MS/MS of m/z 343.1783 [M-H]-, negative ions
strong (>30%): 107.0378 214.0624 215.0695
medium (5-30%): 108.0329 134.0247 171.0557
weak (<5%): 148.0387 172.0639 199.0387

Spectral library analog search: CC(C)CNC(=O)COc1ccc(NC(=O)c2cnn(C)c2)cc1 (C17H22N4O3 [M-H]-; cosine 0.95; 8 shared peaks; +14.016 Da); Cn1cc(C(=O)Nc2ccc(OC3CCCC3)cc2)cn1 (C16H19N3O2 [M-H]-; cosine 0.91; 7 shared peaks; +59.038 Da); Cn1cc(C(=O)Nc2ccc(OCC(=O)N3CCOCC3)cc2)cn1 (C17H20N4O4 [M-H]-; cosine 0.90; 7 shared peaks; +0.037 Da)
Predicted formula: C18H24N4O3
Functional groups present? amide, benzene ring, pyrazole
Structural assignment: CC(C)C(C)NC(=O)COc1ccc(NC(=O)c2cnn(C)c2)cc1
MS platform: Bruker timsTOF Pro 2
Collision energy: 40 eV
Collision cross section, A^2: 195.1
